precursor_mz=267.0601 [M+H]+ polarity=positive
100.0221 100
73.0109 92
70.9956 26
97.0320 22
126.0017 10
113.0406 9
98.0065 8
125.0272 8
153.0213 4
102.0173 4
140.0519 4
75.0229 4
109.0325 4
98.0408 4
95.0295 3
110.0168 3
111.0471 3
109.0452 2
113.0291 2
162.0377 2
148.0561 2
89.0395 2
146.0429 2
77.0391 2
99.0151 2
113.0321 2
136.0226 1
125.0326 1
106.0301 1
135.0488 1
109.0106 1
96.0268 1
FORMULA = C12H11FN2O2S
PRECURSOR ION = C12H12FN2O2S+
FRAGMENTS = 125.0272 C6H4FNO+, 113.0406 C6H6FO+, 100.0221 C4H6NS+, 98.0408 C5H5FN+, 95.0295 C6H4F+, 75.0229 C6H3+
RDBE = 8
SMILES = Fc1ccc(NC(=O)c2scnc2C)cc1OC
INSTRUMENT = Bruker timsTOF Pro 2
COLLISION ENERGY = 60 eV
CCS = 158.9
